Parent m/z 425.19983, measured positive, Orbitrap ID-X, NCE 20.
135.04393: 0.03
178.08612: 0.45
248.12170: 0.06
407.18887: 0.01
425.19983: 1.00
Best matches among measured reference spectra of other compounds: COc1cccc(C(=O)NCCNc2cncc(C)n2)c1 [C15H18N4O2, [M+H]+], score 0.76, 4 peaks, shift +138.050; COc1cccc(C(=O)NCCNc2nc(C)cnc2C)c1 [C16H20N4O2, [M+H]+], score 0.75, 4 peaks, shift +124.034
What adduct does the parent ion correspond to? [M+H]+
Suggest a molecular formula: C23H28N4O2S
PRECURSOR_FORMULA: C23H29N4O2S+
Notes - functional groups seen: amide, methoxy, tertiary amine, benzene ring, piperazine, thiazole
Q: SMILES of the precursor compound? O(C)c1ccc(C(=O)NCCN2CCN(c3nc4c(C)c(C)ccc4s3)CC2)cc1
